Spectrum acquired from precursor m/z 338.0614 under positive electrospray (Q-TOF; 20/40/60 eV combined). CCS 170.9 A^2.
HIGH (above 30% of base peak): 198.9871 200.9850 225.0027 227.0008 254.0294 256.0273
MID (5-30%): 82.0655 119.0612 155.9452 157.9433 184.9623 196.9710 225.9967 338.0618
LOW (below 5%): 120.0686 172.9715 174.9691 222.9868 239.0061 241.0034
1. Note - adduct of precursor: [M+H]+
2. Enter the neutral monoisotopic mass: 337.0538
3. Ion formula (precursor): C13H17BrN5O+
4. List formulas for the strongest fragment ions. 254.0294 C10H13BrN3+; 225.0027 C9H10BrN2+; 198.9871 C7H8BrN2+; 155.9452 C5H3BrN+; 82.0655 C5H8N+
5. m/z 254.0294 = C10H13BrN3+
6. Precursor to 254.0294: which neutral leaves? C3H4N2O
7. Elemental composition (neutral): C13H16BrN5O
8. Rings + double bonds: 8
9. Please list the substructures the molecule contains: tertiary amine, aniline nitrogen, pyridine, piperazine, aryl bromide
10. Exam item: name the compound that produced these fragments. 1-(5-bromopyridin-2-yl)-4-[(3-methyl-1,2,4-oxadiazol-5-yl)methyl]piperazine
11. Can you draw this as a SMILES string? o1nc(C)nc1CN1CCN(c2ccc(Br)cn2)CC1
